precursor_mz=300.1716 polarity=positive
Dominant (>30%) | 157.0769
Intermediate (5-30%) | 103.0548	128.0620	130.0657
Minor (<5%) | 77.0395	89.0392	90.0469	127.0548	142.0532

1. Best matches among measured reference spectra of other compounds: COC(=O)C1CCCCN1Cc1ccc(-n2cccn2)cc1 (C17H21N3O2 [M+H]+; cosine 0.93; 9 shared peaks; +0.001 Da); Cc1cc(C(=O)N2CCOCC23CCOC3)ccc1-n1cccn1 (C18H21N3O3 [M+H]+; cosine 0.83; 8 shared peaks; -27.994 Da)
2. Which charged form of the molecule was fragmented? [M+H]+
3. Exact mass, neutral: 299.1634
4. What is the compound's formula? C17H21N3O2
5. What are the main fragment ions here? 157.0769 C10H9N2+, 130.0657 C9H8N+, 103.0548 C8H7+, 90.0469 C7H6+
6. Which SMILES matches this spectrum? c1cnn(-c2ccc(CN3CCOCC34CCOC4)cc2)c1
7. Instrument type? Bruker timsTOF Pro 2
8. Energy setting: 20/40/60 eV combined
9. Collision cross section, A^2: 173.3
